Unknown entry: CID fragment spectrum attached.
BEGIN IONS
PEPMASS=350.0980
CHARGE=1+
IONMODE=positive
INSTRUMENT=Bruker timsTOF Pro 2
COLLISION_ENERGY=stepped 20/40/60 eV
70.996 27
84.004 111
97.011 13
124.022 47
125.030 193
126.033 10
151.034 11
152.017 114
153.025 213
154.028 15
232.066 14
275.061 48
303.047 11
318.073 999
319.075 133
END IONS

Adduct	[M+H]+
Precursor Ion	C16H17FN3O3S+
Formula	C16H16FN3O3S
Name	3-(4-fluoro-3-methoxyphenyl)-5-[2-(1-methoxyethyl)-4-methyl-1,3-thiazol-5-yl]-1,2,4-oxadiazole
Smiles	COc1cc(-c2noc(-c3sc(C(C)OC)nc3C)n2)ccc1F
